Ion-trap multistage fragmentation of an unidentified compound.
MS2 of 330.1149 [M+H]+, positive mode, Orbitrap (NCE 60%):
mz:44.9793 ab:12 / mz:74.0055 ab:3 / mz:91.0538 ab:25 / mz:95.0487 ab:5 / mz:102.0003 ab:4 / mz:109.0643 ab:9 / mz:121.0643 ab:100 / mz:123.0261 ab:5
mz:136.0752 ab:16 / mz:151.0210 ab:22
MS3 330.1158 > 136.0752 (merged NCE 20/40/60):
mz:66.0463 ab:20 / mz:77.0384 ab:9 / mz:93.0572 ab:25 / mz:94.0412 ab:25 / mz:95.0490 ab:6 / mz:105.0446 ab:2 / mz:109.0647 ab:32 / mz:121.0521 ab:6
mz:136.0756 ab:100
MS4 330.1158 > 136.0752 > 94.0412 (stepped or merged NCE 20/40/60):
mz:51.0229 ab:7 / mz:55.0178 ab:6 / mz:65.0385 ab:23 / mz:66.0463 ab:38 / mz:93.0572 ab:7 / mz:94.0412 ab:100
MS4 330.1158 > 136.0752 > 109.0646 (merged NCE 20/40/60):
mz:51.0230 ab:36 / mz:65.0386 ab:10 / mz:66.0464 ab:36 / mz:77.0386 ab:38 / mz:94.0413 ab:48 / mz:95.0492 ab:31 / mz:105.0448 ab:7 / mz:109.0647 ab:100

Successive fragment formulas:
C18H20NO3S+ -(C10H10O2S)-> C8H10NO+ -(C2H4N)-> C6H6O+
C18H20NO3S+ -(C10H10O2S)-> C8H10NO+ -(CHN)-> C7H9O+
1. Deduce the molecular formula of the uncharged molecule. C18H19NO3S
2. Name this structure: 3-(3-methoxybenzyl)-2-(4-methoxyphenyl)-1,3-thiazolidin-4-one
3. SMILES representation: c1c(CN2C(=O)CSC2c2ccc(OC)cc2)cccc1OC
